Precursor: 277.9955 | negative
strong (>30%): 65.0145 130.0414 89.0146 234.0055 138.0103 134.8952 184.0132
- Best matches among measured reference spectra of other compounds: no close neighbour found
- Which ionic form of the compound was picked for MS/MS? [M-H]-
- What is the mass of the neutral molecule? 279.0022
- Neutral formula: C9H5ClF3N3O2
- Anyone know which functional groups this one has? carboxylic acid; pyrazole; pyrimidine; trifluoromethyl; aryl chloride
- Any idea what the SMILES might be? Cc1cc(C(F)(F)F)n2nc(C(=O)O)c(Cl)c2n1
- Instrument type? Orbitrap ID-X
- Which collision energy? NCE 60%
